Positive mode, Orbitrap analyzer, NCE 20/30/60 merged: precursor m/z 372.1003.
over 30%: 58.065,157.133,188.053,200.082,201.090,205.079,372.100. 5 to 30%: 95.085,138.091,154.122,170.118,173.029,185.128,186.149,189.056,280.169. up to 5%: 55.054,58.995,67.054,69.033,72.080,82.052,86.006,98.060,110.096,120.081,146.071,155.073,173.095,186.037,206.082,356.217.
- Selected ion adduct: [M+H]+
- Monoisotopic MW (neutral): 371.0940
- Parent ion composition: C18H18N3O4S+
- Exercise: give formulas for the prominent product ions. 200.082 C11H10N3O+, 67.054 C5H7+
- Formula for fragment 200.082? C11H10N3O+
- The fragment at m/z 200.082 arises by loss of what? C7H8O3S
- What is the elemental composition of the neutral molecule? C18H17N3O4S
- Degree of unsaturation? 12
- What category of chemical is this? Benzenoids > Benzene and substituted derivatives > Benzenesulfonamides
- What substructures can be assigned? phenol, methoxy, aniline nitrogen, sulfonamide, benzene ring, pyridine
- Annotated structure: COc1ccc(S(=O)(=O)Nc2cccnc2Nc2ccc(O)cc2)cc1
